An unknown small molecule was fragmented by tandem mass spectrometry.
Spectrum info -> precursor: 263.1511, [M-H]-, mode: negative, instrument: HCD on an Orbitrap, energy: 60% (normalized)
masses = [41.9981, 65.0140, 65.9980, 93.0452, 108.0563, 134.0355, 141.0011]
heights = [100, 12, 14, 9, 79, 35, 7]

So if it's [M-H]-, the molecule itself is 263.1511 + 1.0073 = 264.1584 Da.
Within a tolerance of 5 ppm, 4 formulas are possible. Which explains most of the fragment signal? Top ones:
C13H28OS2 +0.8 ppm, 0%
C13H20N4O2 -0.9 ppm, 97%
C8H21ClN8 +2.3 ppm, 0%
C12H24O6 +4.1 ppm, 0%
Annotation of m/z 41.9981 as CNO- requires C13H20N4O2; C12H24O6 cannot supply it.
Record: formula C13H20N4O2; mass accuracy -0.9 ppm; RDBE 6; chosen by fragment support.
Interpretation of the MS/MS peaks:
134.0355 C6H4N3O-, loss of C7H15NO
108.0563 C5H6N3-, loss of C8H13NO2
93.0452 C5H5N2-, loss of C8H14N2O2
65.9980 C3NO-, loss of C10H19N3O
65.0140 C3HN2-, loss of C10H18N2O2
41.9981 CNO-, loss of C12H19N3O; cyanate
The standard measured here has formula C13H20N4O2 and structure N(C(=O)N1CCCC(C)(OC)C1)c1ccnnc1C.
